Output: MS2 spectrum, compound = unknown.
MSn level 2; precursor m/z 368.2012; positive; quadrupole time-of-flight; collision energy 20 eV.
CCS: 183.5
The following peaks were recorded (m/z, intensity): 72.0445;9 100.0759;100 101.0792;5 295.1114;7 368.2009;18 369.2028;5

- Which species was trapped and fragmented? [M+H]+
- What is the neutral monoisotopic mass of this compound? 367.1930
- Which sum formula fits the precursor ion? C18H30N3O3S+
- Assign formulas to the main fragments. 295.1114 C14H19N2O3S+, 100.0759 C5H10NO+, 72.0445 C3H6NO+
- Can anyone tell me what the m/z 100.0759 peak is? C5H10NO+
- Losses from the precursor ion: C4H11N (diethylamine) to 295.1114
- Molecular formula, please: C18H29N3O3S
- Rings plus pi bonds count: 6
- Which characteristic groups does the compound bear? sulfonamide, urea, benzene ring, piperazine
- Top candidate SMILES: CCN(CC)C(=O)N1CCN(S(=O)(=O)c2c(C)cc(C)cc2C)CC1
